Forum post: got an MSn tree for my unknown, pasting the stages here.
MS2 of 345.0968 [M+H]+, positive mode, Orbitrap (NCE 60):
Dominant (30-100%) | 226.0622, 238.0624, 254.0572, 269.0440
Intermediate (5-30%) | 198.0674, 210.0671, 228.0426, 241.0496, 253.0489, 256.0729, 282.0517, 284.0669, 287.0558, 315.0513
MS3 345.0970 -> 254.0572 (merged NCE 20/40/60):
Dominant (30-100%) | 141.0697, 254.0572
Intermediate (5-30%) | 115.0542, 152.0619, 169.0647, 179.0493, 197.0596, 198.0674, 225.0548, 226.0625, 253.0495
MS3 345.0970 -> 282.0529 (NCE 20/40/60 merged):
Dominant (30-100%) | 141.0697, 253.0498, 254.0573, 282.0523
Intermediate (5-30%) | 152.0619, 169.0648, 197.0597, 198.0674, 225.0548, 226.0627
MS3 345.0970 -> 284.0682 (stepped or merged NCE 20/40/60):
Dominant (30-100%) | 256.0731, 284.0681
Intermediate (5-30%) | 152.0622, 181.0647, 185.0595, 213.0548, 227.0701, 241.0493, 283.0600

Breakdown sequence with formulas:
C18H17O7+ -(C3H7O3)-> C15H10O4+
C18H17O7+ -(C2H7O2)-> C16H10O5+
C18H17O7+ -(C2H5O2)-> C16H12O5+
Question: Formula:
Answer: C18H16O7
Question: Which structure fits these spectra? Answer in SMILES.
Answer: COc1cc2c(c(O)c1OC)C(=O)c1c(cc(C)c(O)c1OC)C2=O
Question: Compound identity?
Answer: Obtusin
